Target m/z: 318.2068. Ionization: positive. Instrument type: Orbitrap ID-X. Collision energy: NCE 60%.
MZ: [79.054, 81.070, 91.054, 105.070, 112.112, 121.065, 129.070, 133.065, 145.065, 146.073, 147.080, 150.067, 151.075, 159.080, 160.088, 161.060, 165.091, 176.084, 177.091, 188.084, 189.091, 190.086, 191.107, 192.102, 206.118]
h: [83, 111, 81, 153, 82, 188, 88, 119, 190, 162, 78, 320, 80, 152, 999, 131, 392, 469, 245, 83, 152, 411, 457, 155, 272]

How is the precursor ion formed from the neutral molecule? [M+H]+. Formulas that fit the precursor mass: C19H27NO3 (+1.4 ppm), C9H25F2N7O3 (+2.6 ppm), C13H28N5O2P (+4.6 ppm); 7 CHNOPSFCl formulas within 5 ppm. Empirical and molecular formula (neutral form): C19H27NO3. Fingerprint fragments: 121.065 = methoxybenzyl. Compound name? Tetrabenazine. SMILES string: COc1cc2c(cc1OC)C1CC(=O)C(CC(C)C)CN1CC2.
